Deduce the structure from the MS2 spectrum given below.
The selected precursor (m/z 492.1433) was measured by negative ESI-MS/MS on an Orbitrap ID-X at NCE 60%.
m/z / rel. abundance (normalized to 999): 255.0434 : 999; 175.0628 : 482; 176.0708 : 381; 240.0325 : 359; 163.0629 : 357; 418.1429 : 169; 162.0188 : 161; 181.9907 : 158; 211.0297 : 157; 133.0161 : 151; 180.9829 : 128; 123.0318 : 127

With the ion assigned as [M+HCOO]-, the free molecule has mass 492.1433 - 44.9982 = 447.1451.
Entry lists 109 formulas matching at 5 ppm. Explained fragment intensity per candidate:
C22H26FN3O2S2 +0.1 ppm, 100%
C14H22FN9O5S +0.5 ppm, 100%
C15H26N7O5PS -0.6 ppm, 100%
C16H26ClN7O4S -1.0 ppm, 100%
C21H25N3O6S -2.9 ppm, 100%
Parsimony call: C21H25N3O6S (-2.9 ppm, RDBE 11) beats C22H26FN3O2S2, which covers the fragments equally but needs more heteroatom kinds.
Proposed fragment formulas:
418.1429 C20H24N3O5S-, loss of C2H2O3
255.0434 C10H11N2O4S-, loss of C12H15NO4
240.0325 C10H10NO4S-, loss of C12H16N2O4
181.9907 C7H4NO3S-, loss of C15H22N2O5
176.0708 C10H10NO2-, loss of C12H16N2O6S
163.0629 C9H9NO2-, loss of C13H17N2O6S
133.0161 C7H3NO2-, loss of C15H23N2O6S
123.0318 C6H5NO2-, loss of C16H21N2O6S
Structural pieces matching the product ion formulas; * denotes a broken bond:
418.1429 *Nc1cc(S(=O)(=O)N2CCC(C(=O)NCc3ccco3)CC2)ccc1OC(*)CC
255.0434 *N(*)S(=O)(=O)c1ccc2c(c1)NC(=O)C(CC)O2
240.0325 *S(=O)(=O)c1ccc2c(c1)NC(=O)C(CC)O2
176.0708 *c1ccc2c(c1)NC(=O)C(CC)O2
Compound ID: 1-[(2-ETHYL-3-OXO-3,4-DIHYDRO-2H-1,4-BENZOXAZIN-6-YL)SULFONYL]-N-[(FURAN-2-YL)METHYL]PIPERIDINE-4-CARBOXAMIDE; molecular formula C21H25N3O6S; SMILES CCC1Oc2ccc(S(=O)(=O)N3CCC(C(=O)NCc4ccco4)CC3)cc2NC1=O
